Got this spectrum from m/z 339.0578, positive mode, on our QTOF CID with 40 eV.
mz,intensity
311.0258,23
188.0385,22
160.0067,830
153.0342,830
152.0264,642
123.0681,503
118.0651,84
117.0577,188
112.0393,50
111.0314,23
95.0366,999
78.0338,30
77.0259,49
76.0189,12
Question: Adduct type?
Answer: [M+H]+
Question: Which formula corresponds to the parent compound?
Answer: C15H15ClN2O3S
Question: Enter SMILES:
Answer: CCOc1ccc(S(=O)(=O)N2CCc3ccc(Cl)cc32)cn1
